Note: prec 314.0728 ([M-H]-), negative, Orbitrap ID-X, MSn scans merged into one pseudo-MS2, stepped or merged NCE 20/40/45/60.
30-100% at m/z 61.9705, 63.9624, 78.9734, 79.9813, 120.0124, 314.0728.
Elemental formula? C13H18ClN3O2S
What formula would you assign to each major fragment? 120.0124 C3H6NO2S-, 79.9813 H2NO2S-, 78.9734 HNO2S-, 63.9624 O2S-, 61.9705 NOS-
Equivalents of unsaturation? 6
Proposed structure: O=S(=O)(NC1CCCN(c2ccncc2Cl)C1)C1CC1
Identify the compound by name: N-[1-(3-chloropyridin-4-yl)piperidin-3-yl]cyclopropanesulfonamide
